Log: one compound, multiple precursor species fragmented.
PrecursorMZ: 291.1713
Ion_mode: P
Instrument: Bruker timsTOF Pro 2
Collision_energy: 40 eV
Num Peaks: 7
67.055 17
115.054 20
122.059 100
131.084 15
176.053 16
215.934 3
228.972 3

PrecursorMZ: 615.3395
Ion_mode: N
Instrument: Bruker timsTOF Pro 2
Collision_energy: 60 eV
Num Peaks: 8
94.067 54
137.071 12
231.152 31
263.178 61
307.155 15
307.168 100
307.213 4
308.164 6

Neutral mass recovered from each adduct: 308.1746 from 291.1713 as [M+H-H2O]+; 308.1734 from 615.3395 as [2M-H]-.
Neutral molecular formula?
C16H24N2O4
Note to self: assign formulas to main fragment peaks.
from the [2M-H]- precursor, 307.168 C16H23N2O4-; 263.178 C15H23N2O2-; 231.152 C14H19N2O-; 137.071 C7H9N2O-; 94.067 C6H8N-
What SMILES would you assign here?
COC1CCCC(C(NC(=O)c2ccc(C)n2C)C(=O)O)C1
